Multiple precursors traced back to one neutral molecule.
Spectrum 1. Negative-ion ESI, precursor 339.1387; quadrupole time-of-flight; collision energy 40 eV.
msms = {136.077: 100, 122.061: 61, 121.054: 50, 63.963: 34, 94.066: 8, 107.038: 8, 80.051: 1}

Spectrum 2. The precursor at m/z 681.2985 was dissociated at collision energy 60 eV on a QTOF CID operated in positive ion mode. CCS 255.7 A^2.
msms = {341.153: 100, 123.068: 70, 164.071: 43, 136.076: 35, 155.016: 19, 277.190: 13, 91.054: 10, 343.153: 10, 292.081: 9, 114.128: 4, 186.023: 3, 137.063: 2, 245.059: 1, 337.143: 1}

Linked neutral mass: 340.1460 from 339.1387 as [M-H]-, 340.1456 from 681.2985 as [2M+H]+
Q: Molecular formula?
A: C16H24N2O4S
Q: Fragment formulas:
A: from the [M-H]- precursor, 122.061 C7H8NO-; 121.054 C7H7NO-; 107.038 C6H5NO-; 94.066 C6H8N-; 63.963 O2S-
Q: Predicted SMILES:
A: Cn1ccc(CS(=O)(=O)CC(=O)NCC2CCCCC2)cc1=O
